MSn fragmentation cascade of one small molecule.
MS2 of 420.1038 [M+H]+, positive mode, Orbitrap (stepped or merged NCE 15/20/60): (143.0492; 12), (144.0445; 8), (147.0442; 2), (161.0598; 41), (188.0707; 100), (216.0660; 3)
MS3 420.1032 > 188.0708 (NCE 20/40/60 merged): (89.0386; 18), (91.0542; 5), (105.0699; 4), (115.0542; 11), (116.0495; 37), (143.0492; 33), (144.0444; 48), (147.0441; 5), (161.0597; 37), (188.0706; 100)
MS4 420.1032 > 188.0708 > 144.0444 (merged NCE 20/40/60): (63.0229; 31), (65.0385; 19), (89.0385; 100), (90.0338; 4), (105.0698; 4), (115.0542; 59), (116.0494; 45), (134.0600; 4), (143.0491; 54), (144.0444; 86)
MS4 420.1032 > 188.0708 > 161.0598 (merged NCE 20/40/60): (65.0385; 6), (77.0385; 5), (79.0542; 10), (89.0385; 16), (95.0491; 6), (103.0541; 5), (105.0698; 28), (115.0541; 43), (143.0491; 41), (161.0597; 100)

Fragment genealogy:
C19H19FN3O5S+ -(C8H9FN2O3S)-> C11H10NO2+ -(C2H4O)-> C9H6NO+
C19H19FN3O5S+ -(C8H9FN2O3S)-> C11H10NO2+ -(CHN)-> C10H9O2+
Formula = C19H18FN3O5S
Smiles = Cc1ccc2c(c1)C(=O)N(C(C)C(=O)Nc1ccc(F)c(NS(C)(=O)=O)c1)C2=O
